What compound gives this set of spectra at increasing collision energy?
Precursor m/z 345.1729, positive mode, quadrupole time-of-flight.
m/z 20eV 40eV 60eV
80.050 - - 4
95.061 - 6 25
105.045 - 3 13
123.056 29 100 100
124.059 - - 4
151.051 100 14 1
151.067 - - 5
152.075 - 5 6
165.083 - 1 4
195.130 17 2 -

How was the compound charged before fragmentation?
[M+H]+
Fragment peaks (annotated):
195.130 C11H16FN2+; 151.051 C7H7N2O2+
Top-ranked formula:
C18H21FN4O2
Structure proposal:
CCCN1CCN(C(=O)Cn2nc(C)ccc2=O)c2cc(F)ccc21
